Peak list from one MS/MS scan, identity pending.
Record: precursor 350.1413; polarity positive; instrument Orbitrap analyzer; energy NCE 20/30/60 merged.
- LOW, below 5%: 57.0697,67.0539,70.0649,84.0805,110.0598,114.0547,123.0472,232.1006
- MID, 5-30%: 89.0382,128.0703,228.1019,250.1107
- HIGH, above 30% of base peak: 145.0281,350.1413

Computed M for [M+H]+: 350.1413 - 1.0073 = 349.1340
5 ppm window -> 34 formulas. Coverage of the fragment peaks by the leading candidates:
C18H23NO4S -2.2 ppm, 99%
C16H17F2N5O2 -2.9 ppm, 100%
C8H19ClF3N9O -3.7 ppm, 90%
C18H20FNO5 +4.2 ppm, 80%
C17H21FN3O2P -4.3 ppm, 97%
The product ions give C18H23NO4S and C16H17F2N5O2 the same support; formula: C18H23NO4S (-2.2 ppm, RDBE 8).
Diagnostic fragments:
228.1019 C14H14NO2+, loss of C4H10O2S
145.0281 C9H5O2+, loss of C9H19NO2S
123.0472 C4H11O2S+, loss of C14H13NO2
89.0382 C7H5+, loss of C11H19NO4S
67.0539 C5H7+, loss of C13H17NO4S
Fragments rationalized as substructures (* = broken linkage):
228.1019 *C1CCCN(C(=O)c2cc3ccccc3o2)C1
145.0281 *C(=O)c1cc2ccccc2o1
123.0472 *S(=O)(=O)CC(C)C
The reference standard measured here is 1-(1-benzofuran-2-carbonyl)-3-(2-methylpropanesulfonyl)piperidine, C18H23NO4S, CC(C)CS(=O)(=O)C1CCCN(C(=O)c2cc3ccccc3o2)C1.
